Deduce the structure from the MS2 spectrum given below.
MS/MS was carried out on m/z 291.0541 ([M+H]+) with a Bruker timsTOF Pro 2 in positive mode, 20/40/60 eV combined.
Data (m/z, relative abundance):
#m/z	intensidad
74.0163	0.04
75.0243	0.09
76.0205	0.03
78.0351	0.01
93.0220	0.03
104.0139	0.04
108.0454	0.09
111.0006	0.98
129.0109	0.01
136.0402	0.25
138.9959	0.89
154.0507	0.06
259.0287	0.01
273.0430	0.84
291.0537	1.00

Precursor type [M+H]+; M(neutral) = 291.0541 - 1.0073 = 290.0468 Da.
Formula: C14H11ClN2O3, +3.5 ppm, RDBE 10 (one of 60 candidates at 10 ppm).
Going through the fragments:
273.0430 C14H10ClN2O2+, loss of water (H2O)
138.9959 C7H4ClO+, loss of C7H8N2O2
136.0402 C7H6NO2+, loss of C7H6ClNO
111.0006 C6H4Cl+, loss of C8H8N2O3
108.0454 C6H6NO+, loss of C8H6ClNO2
104.0139 C6H2NO+, loss of C8H10ClNO2
75.0243 C6H3+, loss of C8H9ClN2O3
74.0163 C6H2+, loss of C8H10ClN2O3
Putative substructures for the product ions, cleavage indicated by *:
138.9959 *C(=O)c1cccc(Cl)c1
136.0402 *c1cc(C(=O)OC)ccn1
111.0006 *c1cccc(Cl)c1
108.0454 *C(=O)c1ccnc(*)c1
Best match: methyl 2-(3-chlorobenzamido)pyridine-4-carboxylate (C14H11ClN2O3), SMILES COC(=O)c1ccnc(NC(=O)c2cccc(Cl)c2)c1
